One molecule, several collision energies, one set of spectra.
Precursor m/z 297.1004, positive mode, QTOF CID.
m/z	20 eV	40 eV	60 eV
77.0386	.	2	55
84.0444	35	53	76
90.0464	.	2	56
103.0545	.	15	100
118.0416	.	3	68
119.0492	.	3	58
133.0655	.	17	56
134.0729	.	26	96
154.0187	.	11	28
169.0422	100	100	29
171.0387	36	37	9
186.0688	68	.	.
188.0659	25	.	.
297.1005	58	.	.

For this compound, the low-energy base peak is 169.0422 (C9H10ClO+) and the high-energy base peak is 103.0545 (C8H7+).
Precursor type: [M+H]+. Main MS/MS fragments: 186.0688 C9H13ClNO+, 169.0422 C9H10ClO+, 154.0187 C8H7ClO+, 133.0655 C9H9O+, 119.0492 C8H7O+, 103.0545 C8H7+, 90.0464 C7H6+, 84.0444 C4H6NO+. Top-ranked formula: C14H17ClN2O3. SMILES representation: COc1ccc(CCNC(=O)C2CCC(=O)N2)c(Cl)c1. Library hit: N-[2-(2-chloro-4-methoxyphenyl)ethyl]-5-oxopyrrolidine-2-carboxamide.
